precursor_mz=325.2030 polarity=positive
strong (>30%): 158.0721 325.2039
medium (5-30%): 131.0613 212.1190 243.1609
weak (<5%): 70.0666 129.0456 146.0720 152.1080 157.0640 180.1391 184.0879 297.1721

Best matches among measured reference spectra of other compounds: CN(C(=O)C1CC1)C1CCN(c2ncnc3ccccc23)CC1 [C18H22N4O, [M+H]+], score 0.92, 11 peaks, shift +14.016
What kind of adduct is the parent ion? [M+H]+
Formula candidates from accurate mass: C19H24N4O (+2.2 ppm), C18H28O5 (+6.3 ppm), C12H21FN10 (+7.0 ppm), C16H28N4OS (-8.2 ppm); 24 CHNOPSFCl formulas within 10 ppm
Which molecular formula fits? C19H24N4O
Interpreted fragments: 243.1609 C14H19N4+, 212.1190 C13H14N3+, 158.0721 C9H8N3+
Loss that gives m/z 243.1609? C5H6O
Assigned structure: c1(N2CCC(N(C)C(=O)C3CCC3)CC2)ncnc2ccccc12
Instrument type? Bruker timsTOF Pro 2
Energy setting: stepped 20/40/60 eV
Collision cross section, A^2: 179.3
